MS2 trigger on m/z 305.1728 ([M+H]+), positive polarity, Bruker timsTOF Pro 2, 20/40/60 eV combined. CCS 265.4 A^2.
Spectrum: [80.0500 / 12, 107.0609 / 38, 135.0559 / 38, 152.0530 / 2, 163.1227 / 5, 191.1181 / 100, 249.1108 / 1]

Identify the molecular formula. C14H20N6O2. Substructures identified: amide; methoxy; pyrazole. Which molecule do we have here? 1-(butan-2-yl)-5-cyclopropyl-N-(5-methoxy-1H-1,2,4-triazol-3-yl)-1H-pyrazole-4-carboxamide. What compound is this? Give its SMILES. CCC(C)n1ncc(C(=O)Nc2n[nH]c(OC)n2)c1C1CC1.
